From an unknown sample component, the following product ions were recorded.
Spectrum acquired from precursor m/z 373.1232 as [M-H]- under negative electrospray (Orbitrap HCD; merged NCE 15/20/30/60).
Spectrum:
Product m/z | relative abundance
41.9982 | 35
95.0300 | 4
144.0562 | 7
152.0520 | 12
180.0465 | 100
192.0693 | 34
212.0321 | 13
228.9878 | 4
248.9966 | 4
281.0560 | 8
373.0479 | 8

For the [M-H]- case the neutral comes to 373.1232 + 1.0073 = 374.1305 Da.
Tolerance 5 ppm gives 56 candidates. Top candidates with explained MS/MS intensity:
C17H16F2N6O2 +0.5 ppm, 92%
C19H22N2O4S +1.2 ppm, 88%
C14H17F3N6O3 -2.5 ppm, 87%
C11H26N4O6S2 +2.9 ppm, 88%
Only C17H16F2N6O2 explains m/z 144.0562, assigning it to C8H6N3-; C19H22N2O4S does not.
Preferred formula C17H16F2N6O2 -- +0.5 ppm, RDBE 12, strongest fragment support.
Working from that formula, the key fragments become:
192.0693 C8H7FN5-, loss of C9H8FNO2
180.0465 C9H7FNO2-, loss of C8H8FN5
152.0520 C8H7FNO-, loss of C9H8FN5O
144.0562 C8H6N3-, loss of C9H9F2N3O2
41.9982 CNO-, loss of C16H15F2N5O; cyanate
Spectrum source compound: c1(NC(=O)NCC(O)c2ccc(F)cc2)ccc(F)c(-n2nnnc2C)c1, C17H16F2N6O2.
